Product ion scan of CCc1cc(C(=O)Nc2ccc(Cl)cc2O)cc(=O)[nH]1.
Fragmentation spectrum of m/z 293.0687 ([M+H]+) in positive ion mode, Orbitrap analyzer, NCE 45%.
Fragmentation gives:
m/z 79.054 intensidad 71; m/z 94.065 intensidad 27 = C6H8N+; m/z 104.049 intensidad 36 = C7H6N+; m/z 122.060 intensidad 71 = C7H8NO+; m/z 123.068 intensidad 100; m/z 140.071 intensidad 48; m/z 150.055 intensidad 67 = C8H8NO2+; m/z 230.037 intensidad 26
